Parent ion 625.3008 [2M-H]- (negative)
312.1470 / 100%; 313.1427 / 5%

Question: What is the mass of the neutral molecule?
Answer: 313.1539
Question: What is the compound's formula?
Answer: C16H19N5O2
Question: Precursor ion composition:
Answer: C32H37N10O4-
Question: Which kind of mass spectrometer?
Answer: Bruker timsTOF Pro 2
Question: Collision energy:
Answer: 40 eV
Question: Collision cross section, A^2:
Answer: 244.7
